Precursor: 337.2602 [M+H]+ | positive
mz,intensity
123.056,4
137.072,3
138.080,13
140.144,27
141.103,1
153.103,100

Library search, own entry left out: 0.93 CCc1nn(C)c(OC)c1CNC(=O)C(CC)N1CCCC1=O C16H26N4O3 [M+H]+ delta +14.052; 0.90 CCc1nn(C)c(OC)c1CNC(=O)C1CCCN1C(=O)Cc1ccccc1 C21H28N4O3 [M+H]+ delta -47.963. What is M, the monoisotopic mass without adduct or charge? 336.2525. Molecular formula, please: C18H32N4O2. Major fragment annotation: 153.103 C8H13N2O+; 140.144 C9H18N+; 138.080 C7H10N2O+; 123.056 C6H7N2O+. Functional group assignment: amide; methoxy; tertiary amine; piperidine; pyrazole. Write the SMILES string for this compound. CCc1nn(C)c(OC)c1CNC(=O)C(C(C)C)N1CCCCC1. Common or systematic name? N-[(3-ethyl-5-methoxy-1-methyl-1H-pyrazol-4-yl)methyl]-3-methyl-2-(piperidin-1-yl)butanamide. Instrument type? Bruker timsTOF Pro 2. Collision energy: 40 eV. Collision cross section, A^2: 187.1.
